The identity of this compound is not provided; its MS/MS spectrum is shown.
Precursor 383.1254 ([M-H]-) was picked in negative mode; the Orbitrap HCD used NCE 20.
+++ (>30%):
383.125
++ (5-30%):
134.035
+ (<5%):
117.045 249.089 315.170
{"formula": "C21H16N6O2", "smiles": "O=C(Nc1cccc(Cn2nc3ccccn3c2=O)c1)c1ccc2cncn2c1"}
